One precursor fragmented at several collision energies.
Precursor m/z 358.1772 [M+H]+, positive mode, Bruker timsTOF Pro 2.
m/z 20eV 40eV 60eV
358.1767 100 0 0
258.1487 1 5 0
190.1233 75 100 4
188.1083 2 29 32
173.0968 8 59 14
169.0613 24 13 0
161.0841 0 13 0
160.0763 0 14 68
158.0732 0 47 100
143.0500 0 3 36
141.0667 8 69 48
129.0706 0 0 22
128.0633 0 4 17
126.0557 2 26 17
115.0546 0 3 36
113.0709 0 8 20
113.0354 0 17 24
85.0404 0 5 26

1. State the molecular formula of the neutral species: C19H23N3O4
2. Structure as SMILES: COc1ccc2c(c1)C1(CC1)CN(C(=O)CCCN1C(=O)CNC1=O)C2
